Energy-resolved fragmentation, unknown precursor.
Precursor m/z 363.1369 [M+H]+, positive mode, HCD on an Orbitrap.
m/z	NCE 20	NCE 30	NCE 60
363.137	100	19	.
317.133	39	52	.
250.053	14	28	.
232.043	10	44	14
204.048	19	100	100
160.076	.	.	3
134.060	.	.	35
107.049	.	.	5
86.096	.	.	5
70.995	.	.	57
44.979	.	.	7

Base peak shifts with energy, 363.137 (C18H23N2O4S+) first, then 204.048 (C11H10NOS+) at the top of the ramp.
{"formula": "C18H22N2O4S", "smiles": "COc1ccccc1-c1nc(CC(=O)NC(CC(C)C)C(=O)O)cs1"}
